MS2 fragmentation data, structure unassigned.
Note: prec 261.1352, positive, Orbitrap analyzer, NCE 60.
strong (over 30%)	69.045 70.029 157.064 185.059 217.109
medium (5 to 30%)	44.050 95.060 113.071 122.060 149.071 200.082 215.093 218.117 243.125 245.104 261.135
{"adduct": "[M+H]+", "formula": "C13H16N4O2", "class": "Benzene and substituted derivatives / Aniline and substituted anilines", "smiles": "COc1ccc(Nc2nccc(NCCO)n2)cc1", "name": "Cardiogenol C"}
